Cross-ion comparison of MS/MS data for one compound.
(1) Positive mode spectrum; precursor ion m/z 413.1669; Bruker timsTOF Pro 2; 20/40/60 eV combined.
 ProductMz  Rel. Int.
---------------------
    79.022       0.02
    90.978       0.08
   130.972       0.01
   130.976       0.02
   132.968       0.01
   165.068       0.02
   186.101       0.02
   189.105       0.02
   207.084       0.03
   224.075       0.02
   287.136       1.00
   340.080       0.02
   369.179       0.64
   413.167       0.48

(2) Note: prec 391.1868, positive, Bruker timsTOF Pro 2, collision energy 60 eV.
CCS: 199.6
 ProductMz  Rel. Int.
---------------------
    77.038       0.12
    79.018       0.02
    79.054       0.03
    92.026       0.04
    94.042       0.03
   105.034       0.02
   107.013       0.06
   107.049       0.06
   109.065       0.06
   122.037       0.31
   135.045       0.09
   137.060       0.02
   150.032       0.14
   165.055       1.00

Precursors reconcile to 390.1777 from 413.1669 as [M+Na]+, 390.1795 from 391.1868 as [M+H]+.
- Proposed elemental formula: C20H26N2O6
- Fragment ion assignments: from the [M+H]+ precursor, 165.055 C9H9O3+, 135.045 C8H7O2+, 122.037 C7H6O2+, 107.013 C6H3O2+, 77.038 C6H5+
- Identity: 1-{[1-(2,4-dimethoxybenzoyl)piperidin-4-yl]carbamoyl}cyclobutane-1-carboxylic acid
- Proposed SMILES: COc1ccc(C(=O)N2CCC(NC(=O)C3(C(=O)O)CCC3)CC2)c(OC)c1
